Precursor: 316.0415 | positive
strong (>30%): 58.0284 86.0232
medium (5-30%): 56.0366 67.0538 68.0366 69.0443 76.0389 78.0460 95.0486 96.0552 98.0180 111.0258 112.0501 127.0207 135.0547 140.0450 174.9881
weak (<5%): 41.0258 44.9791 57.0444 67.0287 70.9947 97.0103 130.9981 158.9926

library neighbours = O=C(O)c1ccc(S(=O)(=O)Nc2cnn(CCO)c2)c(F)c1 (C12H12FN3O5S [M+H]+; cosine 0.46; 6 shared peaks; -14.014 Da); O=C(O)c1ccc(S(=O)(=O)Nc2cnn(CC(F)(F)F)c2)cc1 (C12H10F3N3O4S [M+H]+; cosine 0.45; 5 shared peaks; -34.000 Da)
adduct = [M+H]+
neutral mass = 315.0347
candidate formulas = C9H15FNO6PS (+0.2 ppm), C11H13N3O4S2 (-1.7 ppm), C11H11ClFN5OS (-4.6 ppm); 37 CHNOPSFCl formulas within 5 ppm
formula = C11H13N3O4S2
precursor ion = C11H14N3O4S2+
smiles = Cc1cc(S(=O)(=O)Nc2cnn(CC(=O)O)c2)c(C)s1
instrument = Orbitrap ID-X
collision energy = 60% (normalized)
